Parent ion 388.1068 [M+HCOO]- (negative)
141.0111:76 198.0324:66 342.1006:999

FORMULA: C18H18ClN3O2
PRECURSOR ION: C19H19ClN3O4-
FRAGMENTS: 342.1006 C18H17ClN3O2-; 198.0324 C9H9ClNO2-; 141.0111 C7H6ClO-
RDBE: 11
SMILES: c1c(Cl)ccc(OCC(=O)NCCc2nc3ccccc3[nH]2)c1C
INSTRUMENT: Orbitrap ID-X
COLLISION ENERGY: NCE 20%
